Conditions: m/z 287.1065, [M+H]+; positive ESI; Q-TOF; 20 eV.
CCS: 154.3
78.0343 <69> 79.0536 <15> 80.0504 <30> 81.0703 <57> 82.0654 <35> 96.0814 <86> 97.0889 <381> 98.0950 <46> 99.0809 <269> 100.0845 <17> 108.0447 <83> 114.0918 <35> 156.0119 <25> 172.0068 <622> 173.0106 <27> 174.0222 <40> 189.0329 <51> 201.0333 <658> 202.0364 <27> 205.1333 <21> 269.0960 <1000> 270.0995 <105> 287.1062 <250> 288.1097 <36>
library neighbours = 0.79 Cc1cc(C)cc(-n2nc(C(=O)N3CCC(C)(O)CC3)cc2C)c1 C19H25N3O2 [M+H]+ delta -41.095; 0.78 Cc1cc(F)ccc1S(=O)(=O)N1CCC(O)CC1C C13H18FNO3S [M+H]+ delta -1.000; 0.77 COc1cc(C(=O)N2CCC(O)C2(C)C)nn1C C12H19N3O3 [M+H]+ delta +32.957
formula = C12H18N2O4S
smiles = CC1(CO)CCCN1S(=O)(=O)c1cccnc1OC
